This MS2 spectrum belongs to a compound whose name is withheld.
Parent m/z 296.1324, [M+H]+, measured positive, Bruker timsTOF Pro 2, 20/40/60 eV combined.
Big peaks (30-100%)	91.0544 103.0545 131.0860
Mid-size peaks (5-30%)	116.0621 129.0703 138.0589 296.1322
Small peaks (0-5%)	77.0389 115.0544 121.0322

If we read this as [M+H]+, the neutral should be 296.1324 - 1.0073 = 295.1251 Da.
Neutral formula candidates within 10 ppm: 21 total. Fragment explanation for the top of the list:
C15H19ClFN3 -0.1 ppm, 100%
C15H21NO3S +3.1 ppm, 100%
C16H14FN5 +6.1 ppm, 100%
Fragments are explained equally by C15H21NO3S and C16H14FN5; identified formula C15H21NO3S (+3.1 ppm, RDBE 6).
MS2 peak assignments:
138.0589 C4H12NO2S+, loss of C11H10O
131.0860 C10H11+, loss of C5H11NO3S
129.0703 C10H9+, loss of C5H13NO3S
116.0621 C9H8+, loss of C6H14NO3S
103.0545 C8H7+, loss of C7H15NO3S
91.0544 C7H7+, loss of C8H15NO3S
77.0389 C6H5+, loss of C9H17NO3S; phenyl
Assign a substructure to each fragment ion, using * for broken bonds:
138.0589 *NCCCS(C)(=O)=O
131.0860 *C1(c2ccccc2)CCC1
129.0703 *C1(c2ccccc2)CCC1
77.0389 *c1ccccc1
The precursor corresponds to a C15H21NO3S species with structure c1cccc(C2(C(=O)NCCCS(C)(=O)=O)CCC2)c1.
